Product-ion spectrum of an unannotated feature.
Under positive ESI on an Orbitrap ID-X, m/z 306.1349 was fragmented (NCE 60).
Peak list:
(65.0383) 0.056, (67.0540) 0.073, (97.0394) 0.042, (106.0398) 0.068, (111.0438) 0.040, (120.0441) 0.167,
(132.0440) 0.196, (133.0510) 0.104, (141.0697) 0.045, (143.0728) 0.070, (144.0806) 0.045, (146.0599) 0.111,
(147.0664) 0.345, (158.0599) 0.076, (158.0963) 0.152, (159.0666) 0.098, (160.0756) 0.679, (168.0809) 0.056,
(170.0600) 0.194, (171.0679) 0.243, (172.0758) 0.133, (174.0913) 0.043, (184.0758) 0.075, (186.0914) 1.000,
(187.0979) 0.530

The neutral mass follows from [M+H]+ as 306.1349 - 1.0073 = 305.1276 Da.
Only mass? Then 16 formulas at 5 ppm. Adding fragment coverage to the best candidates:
C17H15N5O -0.1 ppm, 99%
C14H16FN5O2 -3.9 ppm, 100%
C16H19NO5 +4.3 ppm, 74%
Rather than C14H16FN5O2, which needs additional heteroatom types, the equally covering C17H15N5O is selected (-0.1 ppm, RDBE 13).
Fragment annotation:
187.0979 C10H11N4+, loss of C7H5NO
186.0914 C12H12NO+, loss of C5H4N4
171.0679 C11H9NO+, loss of C6H7N4
170.0600 C11H8NO+, loss of C6H8N4
160.0756 C10H10NO+, loss of C7H6N4
158.0963 C11H12N+, loss of C6H4N4O
147.0664 C7H7N4+, loss of C10H9NO
132.0440 C8H6NO+, loss of C9H10N4
120.0441 C7H6NO+, loss of C10H10N4
Fragmentation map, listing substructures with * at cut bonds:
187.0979 *C1CCCN(c2nccnc2C#N)C1
186.0914 *CCCC(C*)c1nc2ccccc2o1
132.0440 *C(*)c1nc2ccccc2o1
120.0441 *c1nc2ccccc2o1
Here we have 3-[3-(1,3-Benzoxazol-2-yl)piperidin-1-yl]pyrazine-2-carbonitrile, C17H15N5O, whose SMILES is N#Cc1nccnc1N1CCCC(c2nc3ccccc3o2)C1.
